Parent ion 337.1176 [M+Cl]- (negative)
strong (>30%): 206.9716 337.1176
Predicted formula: C14H18N6O2
Proposed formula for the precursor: C14H18ClN6O2-
How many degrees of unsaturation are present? 9
Which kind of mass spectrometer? Orbitrap ID-X
CE: NCE 15
